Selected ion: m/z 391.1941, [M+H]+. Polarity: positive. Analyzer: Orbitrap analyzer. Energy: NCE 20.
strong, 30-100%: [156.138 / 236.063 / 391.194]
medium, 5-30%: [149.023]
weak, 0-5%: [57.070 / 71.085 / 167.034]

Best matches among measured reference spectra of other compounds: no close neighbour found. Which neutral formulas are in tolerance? C20H24F2N4O2 (+0.2 ppm), C15H30N6O2S2 (-0.9 ppm), C21H28FN2O2P (-1.1 ppm); 47 CHNOPSFCl formulas within 5 ppm. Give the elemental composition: C20H24F2N4O2. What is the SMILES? Cn1nc(-c2ccc(F)cc2F)cc1NC(=O)N1CCCC2(CCOCC2)C1.
